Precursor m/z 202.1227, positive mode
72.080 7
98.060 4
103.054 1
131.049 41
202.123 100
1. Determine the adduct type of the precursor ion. [M+H]+
2. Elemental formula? C13H15NO
3. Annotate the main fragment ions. 131.049 C9H7O+; 98.060 C5H8NO+; 72.080 C4H10N+
4. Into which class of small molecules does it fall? Phenylpropanoids and polyketides / Cinnamic acids and derivatives
5. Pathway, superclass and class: Alkaloids / Lysine alkaloids
6. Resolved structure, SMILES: C(=Cc1ccccc1)C(=O)N1CCCC1
7. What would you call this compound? 1-Cinnamoylpyrrolidine
8. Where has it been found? Piper nigrum, Piper wightii, Piper taiwanense, Piper schmidtii and 11 more
9. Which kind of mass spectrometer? Orbitrap ID-X
10. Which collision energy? NCE 20%
